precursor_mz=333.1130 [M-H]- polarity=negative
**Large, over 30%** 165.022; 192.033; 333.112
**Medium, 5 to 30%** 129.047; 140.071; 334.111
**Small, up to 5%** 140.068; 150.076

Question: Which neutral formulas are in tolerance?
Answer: C11H16F2N6O4 (+0.5 ppm), C16H19ClN4O2 (+1.9 ppm), C8H17F3N6O5 (-2.9 ppm), C12H25Cl2FN2O3 (-7.0 ppm); 75 CHNOPSFCl formulas within 10 ppm
Question: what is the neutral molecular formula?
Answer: C16H19ClN4O2
Question: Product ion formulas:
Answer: 192.033 C9H7ClN3-; 140.071 C7H10NO2-; 140.068 C5H8N4O-
Question: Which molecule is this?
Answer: 3-[1-(2-chlorophenyl)-1H-pyrazol-4-yl]-1-(4-hydroxycyclohexyl)urea
Question: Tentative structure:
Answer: O=C(Nc1cnn(-c2ccccc2Cl)c1)NC1CCC(O)CC1
Question: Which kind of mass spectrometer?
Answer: Bruker timsTOF Pro 2
Question: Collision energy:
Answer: stepped 20/40/60 eV
Question: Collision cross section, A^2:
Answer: 188.7
